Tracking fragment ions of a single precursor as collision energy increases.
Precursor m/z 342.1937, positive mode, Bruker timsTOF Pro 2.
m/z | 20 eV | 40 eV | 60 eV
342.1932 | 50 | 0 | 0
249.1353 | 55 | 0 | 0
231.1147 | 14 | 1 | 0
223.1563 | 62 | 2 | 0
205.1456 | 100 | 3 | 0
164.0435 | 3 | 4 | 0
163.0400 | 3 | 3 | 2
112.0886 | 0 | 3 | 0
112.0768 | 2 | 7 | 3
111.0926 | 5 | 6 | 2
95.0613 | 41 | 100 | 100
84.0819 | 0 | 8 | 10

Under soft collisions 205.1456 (C11H17N4+) leads; under hard collisions 95.0613 (C5H7N2+) leads.
adduct	[M+H]+
formula	C18H23N5O2
smiles	Cc1cc(CNC(=O)C2CCCN(C(=O)Nc3ccccc3)C2)[nH]n1
name	N3-[(3-methyl-1H-pyrazol-5-yl)methyl]-N1-phenylpiperidine-1,3-dicarboxamide
